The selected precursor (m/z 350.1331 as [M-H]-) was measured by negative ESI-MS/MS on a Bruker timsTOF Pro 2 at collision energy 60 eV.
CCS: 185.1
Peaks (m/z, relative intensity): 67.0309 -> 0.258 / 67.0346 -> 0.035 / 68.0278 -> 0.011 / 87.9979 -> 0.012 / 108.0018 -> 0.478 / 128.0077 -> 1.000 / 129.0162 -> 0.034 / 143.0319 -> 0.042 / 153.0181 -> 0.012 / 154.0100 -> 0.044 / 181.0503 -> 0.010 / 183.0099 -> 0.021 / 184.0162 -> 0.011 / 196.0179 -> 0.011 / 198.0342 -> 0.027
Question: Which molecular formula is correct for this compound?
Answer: C17H19F2N3O3
Question: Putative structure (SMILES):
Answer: COc1cc(C(=O)NC2CC(Cn3ccnc3)CC2O)cc(F)c1F
